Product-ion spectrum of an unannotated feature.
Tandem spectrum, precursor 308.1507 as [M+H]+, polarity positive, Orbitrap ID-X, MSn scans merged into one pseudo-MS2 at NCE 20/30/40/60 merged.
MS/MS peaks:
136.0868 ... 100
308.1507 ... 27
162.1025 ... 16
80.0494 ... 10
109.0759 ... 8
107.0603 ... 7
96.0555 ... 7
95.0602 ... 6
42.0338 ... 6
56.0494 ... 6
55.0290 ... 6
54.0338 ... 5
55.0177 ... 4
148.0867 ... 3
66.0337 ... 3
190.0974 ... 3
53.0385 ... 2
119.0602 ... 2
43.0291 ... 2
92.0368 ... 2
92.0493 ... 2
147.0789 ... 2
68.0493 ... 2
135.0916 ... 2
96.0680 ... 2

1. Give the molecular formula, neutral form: C17H17N5O
2. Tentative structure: Cc1cnc(C)c(N2CC(c3nc(-c4ccccc4)no3)C2)n1
